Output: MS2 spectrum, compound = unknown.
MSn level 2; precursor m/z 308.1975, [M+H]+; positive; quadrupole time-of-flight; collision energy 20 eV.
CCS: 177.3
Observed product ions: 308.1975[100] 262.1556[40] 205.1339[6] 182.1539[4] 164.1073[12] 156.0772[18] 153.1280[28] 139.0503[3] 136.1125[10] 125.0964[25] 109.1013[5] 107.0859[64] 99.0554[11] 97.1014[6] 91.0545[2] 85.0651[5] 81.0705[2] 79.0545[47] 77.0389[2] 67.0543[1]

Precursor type [M+H]+; M(neutral) = 308.1975 - 1.0073 = 307.1902 Da.
A 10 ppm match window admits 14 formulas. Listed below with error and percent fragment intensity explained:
C9H25N9OS -0.2 ppm, 75%
C16H25N3O3 +2.1 ppm, 100%
C10H26N7O2P +5.4 ppm, 94%
C9H22FN9O2 +7.1 ppm, 88%
C11H23F2N7O -9.7 ppm, 74%
C16H25N3O3 accounts for the largest share of fragment intensity and is selected (+2.1 ppm, RDBE 6).
Breaking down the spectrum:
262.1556 C14H20N3O2+, loss of ethanol (C2H6O)
164.1073 C10H14NO+, loss of C6H12N2O2
156.0772 C6H10N3O2+, loss of C10H16O
153.1280 C10H17O+, loss of C6H9N3O2
125.0964 C8H13O+, loss of C8H13N3O2
107.0859 C8H11+, loss of C8H15N3O3
79.0545 C6H7+, loss of C10H19N3O3
Which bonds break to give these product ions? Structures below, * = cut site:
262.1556 *C1CC(NCC(=O)Nc2cc(C)on2)C12CCCC2
164.1073 *C(=O)CNC1CC(*)C12CCCC2
156.0772 *NCC(=O)Nc1cc(C)on1
153.1280 *C1CC(OCC)C12CCCC2
Everything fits 2-({3-ethoxyspiro[3.4]octan-1-yl}amino)-N-(5-methyl-1,2-oxazol-3-yl)acetamide, C16H25N3O3, SMILES CCOC1CC(NCC(=O)Nc2cc(C)on2)C12CCCC2.
